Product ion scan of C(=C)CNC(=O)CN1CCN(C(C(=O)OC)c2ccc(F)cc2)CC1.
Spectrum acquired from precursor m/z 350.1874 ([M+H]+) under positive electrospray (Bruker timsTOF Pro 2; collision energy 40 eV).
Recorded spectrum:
97.0763/17.1 = C5H9N2+
98.0841/47.0 = C5H10N2+
99.0919/57.5 = C5H11N2+
109.0452/9.2 = C7H6F+
139.0558/100.0 = C8H8FO+
167.0508/12.1 = C9H8FO2+
181.1210/5.7
265.1347/6.9 = C14H18FN2O2+
